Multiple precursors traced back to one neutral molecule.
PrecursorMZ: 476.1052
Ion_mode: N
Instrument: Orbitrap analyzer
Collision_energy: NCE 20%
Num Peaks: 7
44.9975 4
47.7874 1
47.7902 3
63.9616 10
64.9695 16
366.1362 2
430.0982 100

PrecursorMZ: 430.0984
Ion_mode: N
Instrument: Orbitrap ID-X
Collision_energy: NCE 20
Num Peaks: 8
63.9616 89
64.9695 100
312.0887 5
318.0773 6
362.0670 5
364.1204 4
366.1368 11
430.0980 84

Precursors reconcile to 431.1070 from 476.1052 as [M+HCOO]-; 431.1057 from 430.0984 as [M-H]-.
Formula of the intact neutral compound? C21H22ClN3O3S. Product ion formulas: from the [M+HCOO]- precursor, 430.0982 C21H21ClN3O3S-. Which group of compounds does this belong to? Benzenoids > Benzene and substituted derivatives > Sulfanilides. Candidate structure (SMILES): O=C(NCCc1c[nH]c2ccccc12)c1ccc(Cl)c(N2CCCCS2(=O)=O)c1.
